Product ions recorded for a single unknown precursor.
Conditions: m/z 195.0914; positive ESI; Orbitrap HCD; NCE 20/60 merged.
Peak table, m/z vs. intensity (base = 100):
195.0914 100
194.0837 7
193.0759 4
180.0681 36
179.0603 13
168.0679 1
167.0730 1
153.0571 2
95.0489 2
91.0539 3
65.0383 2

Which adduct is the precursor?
[M]+
Proposed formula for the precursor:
C13H11N2+
Give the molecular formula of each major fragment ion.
194.0837 C13H10N2+; 180.0681 C12H8N2+; 179.0603 C12H7N2+
Propose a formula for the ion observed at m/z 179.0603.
C12H7N2+
Which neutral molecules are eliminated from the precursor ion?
CH3 (a methyl radical) to 180.0681
What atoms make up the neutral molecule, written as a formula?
C13H11N2+
Notes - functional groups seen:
benzene ring
Which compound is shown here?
5-methylphenazin-5-ium
Annotated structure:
C[n+]1c2ccccc2nc2ccccc21
